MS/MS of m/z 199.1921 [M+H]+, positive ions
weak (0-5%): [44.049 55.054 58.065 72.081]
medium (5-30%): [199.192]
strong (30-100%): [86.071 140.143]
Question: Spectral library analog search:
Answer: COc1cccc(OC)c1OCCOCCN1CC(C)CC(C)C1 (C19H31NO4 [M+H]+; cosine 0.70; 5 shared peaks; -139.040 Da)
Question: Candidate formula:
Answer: C10H22N4
Question: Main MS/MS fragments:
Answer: 140.143 C9H18N+; 86.071 C3H8N3+; 72.081 C4H10N+; 44.049 C2H6N+
Question: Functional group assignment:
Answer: tertiary amine, guanidine, long alkyl chain
Question: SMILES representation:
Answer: NC(N)=NCCN1CCCCCCC1
Question: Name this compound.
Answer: guanethidine sulfate
Question: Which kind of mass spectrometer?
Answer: Orbitrap ID-X
Question: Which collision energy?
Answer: NCE 30
